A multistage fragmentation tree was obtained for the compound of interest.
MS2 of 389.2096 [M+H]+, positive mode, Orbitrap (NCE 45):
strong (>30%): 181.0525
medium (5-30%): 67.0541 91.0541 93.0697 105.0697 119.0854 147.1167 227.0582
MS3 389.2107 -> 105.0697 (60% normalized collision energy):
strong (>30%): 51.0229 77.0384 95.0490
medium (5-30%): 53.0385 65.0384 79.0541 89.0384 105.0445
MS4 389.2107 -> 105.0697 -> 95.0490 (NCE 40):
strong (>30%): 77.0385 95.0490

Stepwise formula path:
C21H30ClN4O+ -(C13H21ClN4O)-> C8H9+
- Neutral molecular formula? C21H29ClN4O
- In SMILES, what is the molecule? O=C(c1ccc(Cl)c(N2CCCC2)n1)N1CCCCC12CC1CCC(C2)N1
